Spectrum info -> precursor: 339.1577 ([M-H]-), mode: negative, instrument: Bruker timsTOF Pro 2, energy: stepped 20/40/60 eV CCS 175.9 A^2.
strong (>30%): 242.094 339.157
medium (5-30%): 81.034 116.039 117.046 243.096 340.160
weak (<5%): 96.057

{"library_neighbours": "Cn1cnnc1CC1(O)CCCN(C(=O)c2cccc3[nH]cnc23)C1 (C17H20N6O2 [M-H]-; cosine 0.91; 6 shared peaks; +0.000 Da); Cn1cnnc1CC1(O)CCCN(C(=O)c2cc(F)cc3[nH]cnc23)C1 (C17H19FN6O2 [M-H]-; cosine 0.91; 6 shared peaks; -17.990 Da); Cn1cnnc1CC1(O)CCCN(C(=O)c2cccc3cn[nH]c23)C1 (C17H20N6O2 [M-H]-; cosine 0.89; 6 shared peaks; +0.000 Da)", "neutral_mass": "340.1648", "candidate_formulas": "C17H20N6O2 (+0.6 ppm), C16H33ClOS2 (-3.4 ppm), C21H24O4 (-7.3 ppm), C16H27ClF2O3 (+9.7 ppm); 45 CHNOPSFCl formulas within 10 ppm", "formula": "C17H20N6O2", "fragments": "242.094 C13H12N3O2-; 117.046 C7H5N2-; 116.039 C7H4N2-; 81.034 C5H5O-", "smiles": "C1N(C(=O)c2cccc3[nH]ncc23)CCCC1(O)Cc1nncn1C", "name": "1-(1H-indazole-4-carbonyl)-3-[(4-methyl-4H-1,2,4-triazol-3-yl)methyl]piperidin-3-ol"}
